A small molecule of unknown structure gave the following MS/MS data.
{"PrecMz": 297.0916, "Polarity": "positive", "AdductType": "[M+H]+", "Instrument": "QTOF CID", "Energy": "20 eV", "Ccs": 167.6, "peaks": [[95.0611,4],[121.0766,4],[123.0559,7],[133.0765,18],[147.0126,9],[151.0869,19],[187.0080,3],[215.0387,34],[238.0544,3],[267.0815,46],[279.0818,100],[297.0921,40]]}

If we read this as [M+H]+, the neutral should be 297.0916 - 1.0073 = 296.0843 Da.
The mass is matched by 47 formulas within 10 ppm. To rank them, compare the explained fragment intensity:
C12H14FN4O2P +1.6 ppm, 99%
C13H14ClFN4O +1.0 ppm, 98%
C11H10F2N6O2 +3.4 ppm, 97%
C10H17FN2O5S +0.3 ppm, 91%
C8H11F3N6O3 -0.5 ppm, 83%
Same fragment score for C13H14ClFN4O and C12H14FN4O2P; reported formula C13H14ClFN4O (error +1.0 ppm, RDBE 8).
Going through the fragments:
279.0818 C13H13ClFN4+, loss of water (H2O)
267.0815 C12H13ClFN4+, loss of formaldehyde (CH2O)
215.0387 C9H9ClFN2O+, loss of C4H6N2
151.0869 C8H11N2O+, loss of C5H4ClFN2
133.0765 C8H9N2+, loss of C5H6ClFN2O
Each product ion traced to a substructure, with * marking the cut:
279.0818 *CCC(Nc1ncc(Cl)cc1F)C(*)c1cnn(C)c1
267.0815 *CC(Nc1ncc(Cl)cc1F)C(*)c1cnn(C)c1
215.0387 *C1OCCC1Nc1ncc(Cl)cc1F
151.0869 *C1CCOC1c1cnn(C)c1
The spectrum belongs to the C13H14ClFN4O compound Cn1cc(C2OCCC2Nc2ncc(Cl)cc2F)cn1.
